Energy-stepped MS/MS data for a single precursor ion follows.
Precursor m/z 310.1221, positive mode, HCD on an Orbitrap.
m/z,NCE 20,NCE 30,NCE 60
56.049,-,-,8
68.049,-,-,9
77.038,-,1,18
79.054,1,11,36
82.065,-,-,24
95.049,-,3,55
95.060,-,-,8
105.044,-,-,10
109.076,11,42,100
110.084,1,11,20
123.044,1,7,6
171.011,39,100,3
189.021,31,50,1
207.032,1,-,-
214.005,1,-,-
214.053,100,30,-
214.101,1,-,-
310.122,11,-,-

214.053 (C9H12NO3S+) dominates at low energy and 109.076 (C6H9N2+) at high energy.
Q: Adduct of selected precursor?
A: [M+H]+
Q: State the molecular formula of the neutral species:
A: C14H19N3O3S
Q: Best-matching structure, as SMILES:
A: S(=O)(=O)(c1ccccc1OC)N(C)Cc1cnn(C)c1C
